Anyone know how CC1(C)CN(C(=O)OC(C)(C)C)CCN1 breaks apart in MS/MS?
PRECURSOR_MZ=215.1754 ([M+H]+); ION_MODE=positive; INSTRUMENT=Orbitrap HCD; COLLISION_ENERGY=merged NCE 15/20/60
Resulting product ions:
44.0493 (105, C2H6N+), 55.0540 (136, C4H7+), 57.0696 (193, C4H9+), 72.0805 (157, C4H10N+), 98.0961 (179, C6H12N+), 115.1226 (439, C6H15N2+), 142.0859 (86, C7H12NO2+), 159.1123 (999, C7H15N2O2+)
